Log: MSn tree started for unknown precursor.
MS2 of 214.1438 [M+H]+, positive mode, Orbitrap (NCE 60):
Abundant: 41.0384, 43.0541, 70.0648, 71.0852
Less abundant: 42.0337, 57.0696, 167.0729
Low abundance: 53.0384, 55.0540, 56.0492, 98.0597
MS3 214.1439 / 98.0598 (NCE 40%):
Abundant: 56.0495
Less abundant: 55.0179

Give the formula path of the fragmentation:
C11H20NO3+, minus C6H12O2 gives C5H8NO+
formula: C11H19NO3
smiles: CC(C)C(C)C(=O)NC1(C(=O)O)CCC1
